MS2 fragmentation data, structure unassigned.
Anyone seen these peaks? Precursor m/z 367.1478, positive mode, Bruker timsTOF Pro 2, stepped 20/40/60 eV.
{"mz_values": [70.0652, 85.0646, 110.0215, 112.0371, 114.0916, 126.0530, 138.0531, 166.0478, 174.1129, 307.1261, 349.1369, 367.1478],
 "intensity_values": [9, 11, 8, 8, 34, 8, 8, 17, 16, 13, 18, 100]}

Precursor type [M+H]+; M(neutral) = 367.1478 - 1.0073 = 366.1405 Da.
Note: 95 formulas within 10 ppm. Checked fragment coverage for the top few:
C15H21F3N2O5 +0.7 ppm, 100%
C13H23F5N2O2S +1.3 ppm, 90%
C13H18N8O5 +1.4 ppm, 89%
C13H26N4O4S2 +2.7 ppm, 90%
C9H22F3N6O4P +3.5 ppm, 100%
Parsimony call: C15H21F3N2O5 (+0.7 ppm, RDBE 5) beats C9H22F3N6O4P, which covers the fragments equally but needs more heteroatom kinds.
Consistent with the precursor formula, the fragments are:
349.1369 C15H20F3N2O4+, loss of water (H2O)
307.1261 C13H18F3N2O3+, loss of acetic acid (C2H4O2)
174.1129 C8H16NO3+, loss of C7H6F3NO2
166.0478 C6H7F3NO+, loss of C9H15NO4
114.0916 C6H12NO+, loss of C9H10F3NO4
85.0646 C5H9O+, loss of C10H13F3N2O4
70.0652 C4H8N+, loss of C11H14F3NO5; pyrrolinium (proline/pyrrolidine immonium)
Which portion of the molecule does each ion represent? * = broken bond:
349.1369 *C(=O)CCN(CC1CCCO1)C(=O)C1CC(=O)N(CC(F)(F)F)C1
307.1261 *CN(CC1CCCO1)C(=O)C1CC(=O)N(CC(F)(F)F)C1
174.1129 *N(CCC(=O)O)CC1CCCO1
166.0478 *C1CC(=O)N(CC(F)(F)F)C1
Thus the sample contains 3-{1-[5-oxo-1-(2,2,2-trifluoroethyl)pyrrolidin-3-yl]-N-[(oxolan-2-yl)methyl]formamido}propanoic acid (C15H21F3N2O5), drawn as O=C(O)CCN(CC1CCCO1)C(=O)C1CC(=O)N(CC(F)(F)F)C1.
